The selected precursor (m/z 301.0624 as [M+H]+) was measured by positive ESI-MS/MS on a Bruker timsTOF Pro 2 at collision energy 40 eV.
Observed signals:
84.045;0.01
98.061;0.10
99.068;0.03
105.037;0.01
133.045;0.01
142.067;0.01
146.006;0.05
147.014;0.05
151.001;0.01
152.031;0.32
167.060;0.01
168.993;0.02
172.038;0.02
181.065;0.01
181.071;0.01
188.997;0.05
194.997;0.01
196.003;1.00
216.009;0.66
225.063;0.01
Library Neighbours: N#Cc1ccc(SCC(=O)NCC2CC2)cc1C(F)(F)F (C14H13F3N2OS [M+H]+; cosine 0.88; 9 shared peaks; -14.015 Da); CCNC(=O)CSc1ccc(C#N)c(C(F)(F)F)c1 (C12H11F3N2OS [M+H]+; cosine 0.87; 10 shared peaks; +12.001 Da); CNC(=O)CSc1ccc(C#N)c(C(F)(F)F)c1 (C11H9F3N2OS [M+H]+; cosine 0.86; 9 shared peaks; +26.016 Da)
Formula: C13H11F3N2OS
Fragments: 216.009 C9H5F3NS+, 188.997 C8H4F3S+, 147.014 C8H5NS+, 146.006 C8H4NS+, 98.061 C5H8NO+
Smiles: O=C(CSc1ccc(C#N)c(C(F)(F)F)c1)NCC=C
Name: 2-{[4-cyano-3-(trifluoromethyl)phenyl]sulfanyl}-N-(prop-2-en-1-yl)acetamide
